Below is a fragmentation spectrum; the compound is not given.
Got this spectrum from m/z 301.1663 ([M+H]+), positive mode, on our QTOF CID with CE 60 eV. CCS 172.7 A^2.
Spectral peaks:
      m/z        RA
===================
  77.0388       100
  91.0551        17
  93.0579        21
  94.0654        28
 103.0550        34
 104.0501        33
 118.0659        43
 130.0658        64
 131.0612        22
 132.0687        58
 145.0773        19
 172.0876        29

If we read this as [M+H]+, the neutral should be 301.1663 - 1.0073 = 300.1590 Da.
Candidates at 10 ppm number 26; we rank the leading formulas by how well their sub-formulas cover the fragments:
C16H20N4O2 +1.3 ppm, 100%
C9H17FN10O +6.5 ppm, 100%
C9H20N10S -1.0 ppm, 94%
C14H19F3N4 +9.5 ppm, 94%
Fragment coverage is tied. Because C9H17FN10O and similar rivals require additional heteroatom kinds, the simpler C16H20N4O2 is chosen (+1.3 ppm; RDBE 9).
Main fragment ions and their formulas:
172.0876 C10H10N3+, loss of C6H11NO2
104.0501 C7H6N+, loss of C9H15N3O2
77.0388 C6H5+, loss of C10H16N4O2; phenyl
Possible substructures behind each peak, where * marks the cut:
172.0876 *Nc1c(C)c(*)nn1-c1ccccc1
77.0388 *c1ccccc1
Name: 1-(3-cyclopropyl-4-methyl-1-phenyl-1H-pyrazol-5-yl)-3-(2-hydroxyethyl)urea; Formula: C16H20N4O2; SMILES: Cc1c(C2CC2)nn(-c2ccccc2)c1NC(=O)NCCO
